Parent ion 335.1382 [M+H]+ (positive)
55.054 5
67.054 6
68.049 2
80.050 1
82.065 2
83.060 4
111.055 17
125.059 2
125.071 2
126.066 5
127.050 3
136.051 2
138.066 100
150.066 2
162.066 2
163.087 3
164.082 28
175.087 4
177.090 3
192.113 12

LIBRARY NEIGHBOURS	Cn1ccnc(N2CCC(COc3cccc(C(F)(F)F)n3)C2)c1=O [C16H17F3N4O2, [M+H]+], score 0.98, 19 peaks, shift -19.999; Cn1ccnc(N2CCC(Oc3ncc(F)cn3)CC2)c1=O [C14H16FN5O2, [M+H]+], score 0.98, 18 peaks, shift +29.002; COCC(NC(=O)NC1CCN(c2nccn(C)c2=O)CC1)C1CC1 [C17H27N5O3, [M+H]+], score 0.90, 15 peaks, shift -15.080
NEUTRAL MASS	334.1309
CANDIDATE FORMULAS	C15H19ClN6O (+0.1 ppm), C10H24FN2O7P (+1.2 ppm), C10H19ClF4N6 (+4.0 ppm); 32 CHNOPSFCl formulas within 5 ppm
FORMULA	C15H19ClN6O
FRAGMENTS	192.113 C10H14N3O+, 175.087 C10H11N2O+, 164.082 C8H10N3O+, 138.066 C6H8N3O+, 126.066 C5H8N3O+, 111.055 C5H7N2O+, 67.054 C5H7+, 55.054 C4H7+
SMILES	CN(c1ncc(Cl)cn1)C1CCN(c2nccn(C)c2=O)CC1
INSTRUMENT	Orbitrap ID-X
COLLISION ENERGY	NCE 60
